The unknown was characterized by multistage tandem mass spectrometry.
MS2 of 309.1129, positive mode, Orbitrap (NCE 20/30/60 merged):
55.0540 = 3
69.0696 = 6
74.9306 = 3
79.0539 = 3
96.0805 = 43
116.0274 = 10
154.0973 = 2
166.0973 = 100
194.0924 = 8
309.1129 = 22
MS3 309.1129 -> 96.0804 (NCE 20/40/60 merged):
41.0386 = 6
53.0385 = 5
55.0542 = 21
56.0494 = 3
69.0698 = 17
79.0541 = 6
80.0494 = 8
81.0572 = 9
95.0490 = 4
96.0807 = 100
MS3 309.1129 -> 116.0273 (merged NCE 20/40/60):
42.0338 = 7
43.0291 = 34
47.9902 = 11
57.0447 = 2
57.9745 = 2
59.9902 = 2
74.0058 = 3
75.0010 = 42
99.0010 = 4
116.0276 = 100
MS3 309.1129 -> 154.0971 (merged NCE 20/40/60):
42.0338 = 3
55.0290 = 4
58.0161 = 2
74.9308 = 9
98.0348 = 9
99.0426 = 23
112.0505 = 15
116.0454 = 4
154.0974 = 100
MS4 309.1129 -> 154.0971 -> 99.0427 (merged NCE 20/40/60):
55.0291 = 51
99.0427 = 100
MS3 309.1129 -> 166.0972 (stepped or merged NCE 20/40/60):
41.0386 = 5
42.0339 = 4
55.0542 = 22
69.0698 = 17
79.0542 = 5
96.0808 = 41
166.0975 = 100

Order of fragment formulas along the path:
C12H17N6O2S+ -(C9H11N3O2)-> C3H6N3S+
C12H17N6O2S+ -(C5H5N3OS)-> C7H12N3O+ -(C4H7)-> C3H5N3O+
C12H17N6O2S+ -(C4H5N3OS)-> C8H12N3O+
1. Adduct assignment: [M+H]+
2. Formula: C12H16N6O2S
3. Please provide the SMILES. c1(C)nnc(NC(=O)Cn2nc3n(c2=O)CCCCC3)s1
